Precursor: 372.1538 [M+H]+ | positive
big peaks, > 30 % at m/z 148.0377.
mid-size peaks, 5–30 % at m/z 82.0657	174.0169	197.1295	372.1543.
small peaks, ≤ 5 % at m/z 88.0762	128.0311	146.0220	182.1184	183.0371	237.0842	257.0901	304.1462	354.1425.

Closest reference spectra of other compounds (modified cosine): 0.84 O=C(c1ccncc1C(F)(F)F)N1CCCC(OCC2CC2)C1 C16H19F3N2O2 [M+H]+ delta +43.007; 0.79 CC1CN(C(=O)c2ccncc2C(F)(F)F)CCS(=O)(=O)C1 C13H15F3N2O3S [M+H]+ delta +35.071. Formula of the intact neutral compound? C17H20F3N3O3. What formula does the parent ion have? C17H21F3N3O3+. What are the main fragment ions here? 257.0901 C12H12F3N2O+; 174.0169 C7H3F3NO+; 148.0377 C6H5F3N+; 88.0762 C4H10NO+; 82.0657 C5H8N+. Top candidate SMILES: O=C(c1ccncc1C(F)(F)F)N1CCC(C(=O)N2CCOCC2)CC1. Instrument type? Bruker timsTOF Pro 2. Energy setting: 40 eV. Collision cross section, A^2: 185.1.
